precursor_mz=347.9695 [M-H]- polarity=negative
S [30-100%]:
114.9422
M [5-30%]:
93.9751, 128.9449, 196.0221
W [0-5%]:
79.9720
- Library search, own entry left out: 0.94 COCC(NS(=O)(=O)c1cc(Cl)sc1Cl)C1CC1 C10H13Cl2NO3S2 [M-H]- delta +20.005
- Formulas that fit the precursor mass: C13H13Cl2NO2S2 (+0.9 ppm), C6H12ClF3NO6PS (+1.2 ppm), C10H9FN3O4PS2 (+3.3 ppm), C8H9F2NO8S2 (+8.6 ppm); 101 CHNOPSFCl formulas within 10 ppm
- Molecular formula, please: C13H13Cl2NO2S2
- For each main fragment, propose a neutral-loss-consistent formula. 114.9422 C4ClS-, 79.9720 C4S-
- Structural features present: aniline nitrogen, sulfonamide, benzene ring, thiophene, aryl chloride
- Annotation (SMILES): N(c1ccccc1C(C)C)S(=O)(=O)c1cc(Cl)sc1Cl
- Exam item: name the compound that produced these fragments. 2,5-dichloro-N-[2-(propan-2-yl)phenyl]thiophene-3-sulfonamide
- MS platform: Bruker timsTOF Pro 2
- Energy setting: 60 eV
- Collision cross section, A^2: 170.0
